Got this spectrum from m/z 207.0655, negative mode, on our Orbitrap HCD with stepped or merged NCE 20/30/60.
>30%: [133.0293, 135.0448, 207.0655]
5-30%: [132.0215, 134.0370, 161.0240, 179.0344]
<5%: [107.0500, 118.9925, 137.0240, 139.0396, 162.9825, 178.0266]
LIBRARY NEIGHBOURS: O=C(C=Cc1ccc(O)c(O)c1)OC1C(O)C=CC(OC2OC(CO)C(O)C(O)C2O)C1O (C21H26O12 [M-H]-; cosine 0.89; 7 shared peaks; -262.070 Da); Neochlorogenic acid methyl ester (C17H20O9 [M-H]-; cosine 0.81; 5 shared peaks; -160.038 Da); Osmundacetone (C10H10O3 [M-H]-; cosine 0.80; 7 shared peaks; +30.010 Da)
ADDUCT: [M-H]-
FORMULA: C11H12O4
NEUTRAL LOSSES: C2H4 (ethylene) to 179.0344
CLASS: Cinnamic acids and derivatives / Hydroxycinnamic acids and derivatives
NP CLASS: Shikimates and Phenylpropanoids / Phenylpropanoids (C6-C3)
SMILES: CCOC(=O)C=Cc1ccc(O)c(O)c1
NAME: Ethyl caffeate
